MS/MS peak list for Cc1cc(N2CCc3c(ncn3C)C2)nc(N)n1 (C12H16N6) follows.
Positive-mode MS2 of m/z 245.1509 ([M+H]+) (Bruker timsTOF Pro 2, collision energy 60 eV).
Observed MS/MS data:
M/Z,RA,assignment
67.0308,16,C3H3N2+
79.0298,3,C4H3N2+
83.0612,3,C4H7N2+
94.0534,4,C5H6N2+
95.0613,9,C5H7N2+
108.0564,100,C5H6N3+
109.0777,6,C6H9N2+
120.0558,3,C6H6N3+
137.0831,72,C6H9N4+
